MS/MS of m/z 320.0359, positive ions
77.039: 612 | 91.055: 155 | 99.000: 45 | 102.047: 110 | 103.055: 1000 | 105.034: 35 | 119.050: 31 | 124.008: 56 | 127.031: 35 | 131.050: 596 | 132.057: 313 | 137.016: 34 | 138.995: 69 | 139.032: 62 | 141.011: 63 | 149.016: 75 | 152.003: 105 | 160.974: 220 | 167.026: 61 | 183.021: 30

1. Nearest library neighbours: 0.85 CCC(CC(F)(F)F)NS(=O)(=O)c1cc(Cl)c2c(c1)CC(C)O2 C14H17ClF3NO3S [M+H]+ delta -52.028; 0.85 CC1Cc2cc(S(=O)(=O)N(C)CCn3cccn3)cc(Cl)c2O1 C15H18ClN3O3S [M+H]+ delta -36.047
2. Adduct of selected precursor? [M+H]+
3. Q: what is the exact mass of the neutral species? 319.0281
4. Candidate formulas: C12H14ClNO5S (+1.6 ppm), C13H16Cl2NO2P (-3.0 ppm), C8H7F2N7O3S (-4.0 ppm), C9H9F4NO7 (-9.1 ppm); 82 CHNOPSFCl formulas within 10 ppm
5. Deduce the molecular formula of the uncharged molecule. C12H14ClNO5S
6. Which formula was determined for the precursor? C12H15ClNO5S+
7. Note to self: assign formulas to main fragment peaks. 149.016 C9H6Cl+; 141.011 C7H6ClO+; 138.995 C7H4ClO+; 131.050 C9H7O+; 103.055 C8H7+; 102.047 C8H6+; 91.055 C7H7+; 77.039 C6H5+
8. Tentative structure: CC1Cc2cc(S(=O)(=O)N(C)CC(=O)O)cc(Cl)c2O1
9. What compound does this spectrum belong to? 2-(N-methyl-7-chloro-2-methyl-2,3-dihydro-1-benzofuran-5-sulfonamido)acetic acid
10. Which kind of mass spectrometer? Bruker timsTOF Pro 2
11. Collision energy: 60 eV
12. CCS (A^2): 168.2
